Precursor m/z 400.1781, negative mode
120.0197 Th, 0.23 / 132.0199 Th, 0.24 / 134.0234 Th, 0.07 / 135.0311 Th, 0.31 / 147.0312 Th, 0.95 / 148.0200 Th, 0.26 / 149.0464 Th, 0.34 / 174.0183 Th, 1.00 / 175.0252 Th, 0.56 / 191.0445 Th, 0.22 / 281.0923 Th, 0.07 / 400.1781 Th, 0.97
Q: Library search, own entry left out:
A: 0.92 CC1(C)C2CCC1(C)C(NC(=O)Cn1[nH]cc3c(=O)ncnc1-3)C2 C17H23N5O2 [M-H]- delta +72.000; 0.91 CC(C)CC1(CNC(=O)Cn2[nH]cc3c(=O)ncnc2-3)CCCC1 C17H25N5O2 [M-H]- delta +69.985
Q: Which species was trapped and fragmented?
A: [M-H]-
Q: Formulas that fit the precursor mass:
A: C23H23N5O2 (+0.5 ppm), C21H28N3O3P (-3.6 ppm), C17H34Cl2FN3S (+4.8 ppm); 82 CHNOPSFCl formulas within 10 ppm
Q: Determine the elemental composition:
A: C23H23N5O2
Q: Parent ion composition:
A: C23H22N5O2-
Q: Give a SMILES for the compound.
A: O=C(Cn1[nH]cc2c(=O)ncnc1-2)NC(CCCc1ccccc1)c1ccccc1
Q: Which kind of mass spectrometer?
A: Bruker timsTOF Pro 2
Q: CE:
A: 40 eV
Q: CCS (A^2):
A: 197.7
